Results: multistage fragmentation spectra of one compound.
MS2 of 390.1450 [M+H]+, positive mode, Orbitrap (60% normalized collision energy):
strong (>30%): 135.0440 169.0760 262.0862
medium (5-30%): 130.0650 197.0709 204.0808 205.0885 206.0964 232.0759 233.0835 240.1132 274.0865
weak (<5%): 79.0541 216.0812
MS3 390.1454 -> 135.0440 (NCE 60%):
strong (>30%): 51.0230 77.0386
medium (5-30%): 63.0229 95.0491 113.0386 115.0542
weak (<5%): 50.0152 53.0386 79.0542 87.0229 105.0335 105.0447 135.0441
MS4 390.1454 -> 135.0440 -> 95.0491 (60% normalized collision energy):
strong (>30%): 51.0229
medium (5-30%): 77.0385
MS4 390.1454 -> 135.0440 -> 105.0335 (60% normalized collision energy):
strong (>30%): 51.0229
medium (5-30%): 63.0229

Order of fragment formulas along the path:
C22H20N3O4+ -(C14H13N3O2)-> C8H7O2+ -(C2O)-> C6H7O+
C22H20N3O4+ -(C14H13N3O2)-> C8H7O2+ -(CH2O)-> C7H5O+
1. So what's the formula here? C22H19N3O4
2. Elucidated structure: CN1CC(=O)N2C(Cc3c([nH]c4ccccc34)C2c2ccc3c(c2)OCO3)C1=O
3. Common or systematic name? Tadalafil
